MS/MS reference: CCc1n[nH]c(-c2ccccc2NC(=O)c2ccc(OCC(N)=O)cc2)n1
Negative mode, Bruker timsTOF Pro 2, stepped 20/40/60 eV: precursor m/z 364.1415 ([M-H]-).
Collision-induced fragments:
tall [over 30%]	186.0916 [C12H12NO-] 187.0993 [C10H11N4-] 364.1422 [C19H18N5O3-]
medium [5 to 30%]	172.0757 213.0788 [C11H9N4O-] 262.0983 [C16H12N3O-] 289.1087 [C17H13N4O-] 306.1129
short [up to 5%]	117.0460 185.0828 [C10H9N4-] 305.1036 [C17H13N4O2-] 306.1369 [C17H16N5O-]
